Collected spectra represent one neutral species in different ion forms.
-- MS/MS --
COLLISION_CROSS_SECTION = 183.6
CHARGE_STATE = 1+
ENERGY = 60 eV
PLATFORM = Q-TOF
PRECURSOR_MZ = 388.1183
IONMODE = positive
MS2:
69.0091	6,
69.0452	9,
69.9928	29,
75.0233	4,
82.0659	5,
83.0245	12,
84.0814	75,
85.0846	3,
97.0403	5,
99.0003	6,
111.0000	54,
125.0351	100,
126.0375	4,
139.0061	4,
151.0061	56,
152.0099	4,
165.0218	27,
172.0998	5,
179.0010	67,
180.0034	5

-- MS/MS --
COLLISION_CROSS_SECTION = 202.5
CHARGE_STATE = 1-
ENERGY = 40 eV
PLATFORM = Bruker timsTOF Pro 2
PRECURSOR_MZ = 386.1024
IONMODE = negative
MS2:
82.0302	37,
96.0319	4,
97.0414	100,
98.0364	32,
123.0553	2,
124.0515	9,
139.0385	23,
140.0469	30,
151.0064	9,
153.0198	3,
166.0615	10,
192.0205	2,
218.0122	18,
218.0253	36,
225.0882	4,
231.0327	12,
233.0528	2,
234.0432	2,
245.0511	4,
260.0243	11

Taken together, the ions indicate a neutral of 387.1110 from 388.1183 as [M+H]+, 387.1097 from 386.1024 as [M-H]-.
FORMULA	C18H18ClN5O3
FRAGMENTS	from the [M-H]- precursor, 218.0122 C10H5ClN3O-; 140.0469 C5H6N3O2-; 98.0364 C3H4N3O-; 97.0414 C4H5N2O-; 82.0302 C4H4NO-
SMILES	Cc1cc(NC(=O)N2CCCC(c3nc(-c4ccc(Cl)cc4)no3)C2)no1
